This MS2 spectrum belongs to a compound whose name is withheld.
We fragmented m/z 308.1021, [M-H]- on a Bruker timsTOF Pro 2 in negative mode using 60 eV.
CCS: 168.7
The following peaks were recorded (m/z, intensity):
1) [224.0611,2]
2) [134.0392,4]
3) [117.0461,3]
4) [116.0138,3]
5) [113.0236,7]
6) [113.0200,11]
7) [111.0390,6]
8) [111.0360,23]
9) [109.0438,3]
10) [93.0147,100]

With [M-H]- as the ion type, we get M = 308.1021 + 1.0073 = 309.1094.
Searched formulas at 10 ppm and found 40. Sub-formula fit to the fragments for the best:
C15H14F3N3O +1.6 ppm, 99%
C11H21FN3O2PS +5.7 ppm, 98%
C8H17FN7O3P -6.7 ppm, 98%
C10H17F2N5O2S +7.4 ppm, 98%
C12H18F3N3OS -9.4 ppm, 98%
Selected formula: C15H14F3N3O (error +1.6 ppm, RDBE 9).
Here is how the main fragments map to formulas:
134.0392 C8H5FN-, loss of C7H8F2N2O
113.0200 C6H3F2-, loss of C9H10FN3O
111.0360 C5H4FN2-, loss of C10H9F2NO
93.0147 C6H2F-, loss of C9H11F2N3O
Interpreted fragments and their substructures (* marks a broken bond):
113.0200 *c1cc(F)ccc1F
111.0360 *Nc1ccncc1F
Best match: CC(c1cc(F)ccc1F)N(C)C(=O)Nc1ccncc1F [C15H14F3N3O]
